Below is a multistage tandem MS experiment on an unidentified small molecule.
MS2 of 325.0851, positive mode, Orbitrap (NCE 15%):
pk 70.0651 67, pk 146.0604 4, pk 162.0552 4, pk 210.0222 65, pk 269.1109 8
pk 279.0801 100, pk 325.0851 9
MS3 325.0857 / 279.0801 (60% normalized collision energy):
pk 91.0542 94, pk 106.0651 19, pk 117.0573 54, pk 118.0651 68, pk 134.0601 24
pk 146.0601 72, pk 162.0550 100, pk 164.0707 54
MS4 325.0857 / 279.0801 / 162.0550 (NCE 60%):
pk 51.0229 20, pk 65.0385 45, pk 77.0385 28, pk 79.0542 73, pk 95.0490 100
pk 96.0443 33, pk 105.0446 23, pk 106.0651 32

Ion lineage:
C14H17N2O5S+, minus CH2O2 gives C13H15N2O3S+
Adduct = [M+H]+
Formula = C14H16N2O5S
Smiles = CN1C(=O)Cc2cc(S(=O)(=O)N3CCCC3C(=O)O)ccc21
